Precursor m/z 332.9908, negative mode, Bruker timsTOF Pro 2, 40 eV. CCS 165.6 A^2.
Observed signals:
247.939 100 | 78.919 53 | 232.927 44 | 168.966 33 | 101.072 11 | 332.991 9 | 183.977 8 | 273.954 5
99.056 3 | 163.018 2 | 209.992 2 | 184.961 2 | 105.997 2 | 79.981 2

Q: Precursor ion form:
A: [M-H]-
Q: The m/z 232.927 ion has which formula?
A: C7H6BrO2S-
Q: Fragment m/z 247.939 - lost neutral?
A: C4H7NO
Q: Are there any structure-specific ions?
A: 78.919 = bromide
Q: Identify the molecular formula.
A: C11H15BrN2O3S
Q: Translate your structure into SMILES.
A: CNC(=O)C(C)NS(=O)(=O)c1ccc(Br)cc1C
